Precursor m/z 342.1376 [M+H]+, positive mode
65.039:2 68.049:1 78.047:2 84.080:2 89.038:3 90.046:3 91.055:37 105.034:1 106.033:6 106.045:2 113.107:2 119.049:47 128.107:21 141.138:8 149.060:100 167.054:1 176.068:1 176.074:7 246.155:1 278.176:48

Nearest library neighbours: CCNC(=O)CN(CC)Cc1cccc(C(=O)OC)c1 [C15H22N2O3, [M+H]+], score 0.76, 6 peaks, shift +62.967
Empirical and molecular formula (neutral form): C16H23NO5S
Annotate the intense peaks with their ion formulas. 176.074 C7H14NO2S+; 149.060 C9H9O2+; 128.107 C7H14NO+; 119.049 C8H7O+; 91.055 C7H7+
Substructure-indicative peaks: 91.055 = benzyl/tropylium
Which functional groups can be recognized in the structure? ester; methoxy; sulfonamide; benzene ring
Translate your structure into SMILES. CCN(CC1CCCO1)S(=O)(=O)Cc1cccc(C(=O)OC)c1
Which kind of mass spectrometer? Bruker timsTOF Pro 2
Energy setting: 20/40/60 eV combined
Collision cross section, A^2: 171.7
